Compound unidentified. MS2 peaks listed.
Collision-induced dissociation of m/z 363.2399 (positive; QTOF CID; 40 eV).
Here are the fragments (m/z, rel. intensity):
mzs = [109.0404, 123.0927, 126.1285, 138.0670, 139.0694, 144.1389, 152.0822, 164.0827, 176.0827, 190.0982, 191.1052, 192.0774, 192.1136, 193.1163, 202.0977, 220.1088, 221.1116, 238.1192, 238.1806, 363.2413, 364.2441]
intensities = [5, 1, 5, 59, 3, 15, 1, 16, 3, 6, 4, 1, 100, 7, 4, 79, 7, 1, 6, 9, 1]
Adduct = [M+H]+
Formula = C19H30N4O3
Smiles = C(C)CC1(CO)CCN(C(=O)C2CCN(c3nccc(OC)n3)CC2)C1
Name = {1-[1-(4-methoxypyrimidin-2-yl)piperidine-4-carbonyl]-3-propylpyrrolidin-3-yl}methanol
